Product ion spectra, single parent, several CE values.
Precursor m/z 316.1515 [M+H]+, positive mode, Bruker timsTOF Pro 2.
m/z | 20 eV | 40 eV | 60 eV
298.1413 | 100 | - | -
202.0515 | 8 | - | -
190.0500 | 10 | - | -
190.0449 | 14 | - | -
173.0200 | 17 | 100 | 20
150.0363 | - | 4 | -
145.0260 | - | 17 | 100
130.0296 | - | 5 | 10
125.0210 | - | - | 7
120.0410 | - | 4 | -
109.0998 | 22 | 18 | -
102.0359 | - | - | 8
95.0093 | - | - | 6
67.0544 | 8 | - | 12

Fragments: 145.0260 C7H4F3+; 109.0998 C8H13+; 67.0544 C5H7+
Formula: C16H20F3NO2
Smiles: O=C(NCC1(O)CCCCCC1)c1ccccc1C(F)(F)F
